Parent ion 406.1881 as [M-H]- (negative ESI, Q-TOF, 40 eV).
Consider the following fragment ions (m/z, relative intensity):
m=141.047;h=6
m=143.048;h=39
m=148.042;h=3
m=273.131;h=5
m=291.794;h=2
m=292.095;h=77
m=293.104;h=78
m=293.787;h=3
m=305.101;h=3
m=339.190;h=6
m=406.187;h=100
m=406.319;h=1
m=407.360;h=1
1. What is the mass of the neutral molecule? 407.1957
2. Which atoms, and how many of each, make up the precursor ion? C22H24N5O3-
3. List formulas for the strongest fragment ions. 293.104 C16H13N4O2-, 143.048 C10H7O-
4. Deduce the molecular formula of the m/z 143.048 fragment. C10H7O-
5. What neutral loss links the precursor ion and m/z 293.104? C6H11NO
6. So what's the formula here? C22H25N5O3
7. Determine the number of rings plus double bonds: 13
8. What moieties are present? amide; tertiary amine; benzene ring; morpholine
9. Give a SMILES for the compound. O=C(NCc1cccc(OCCN2CCOCC2)c1)c1ccc(-c2ncn[nH]2)cc1
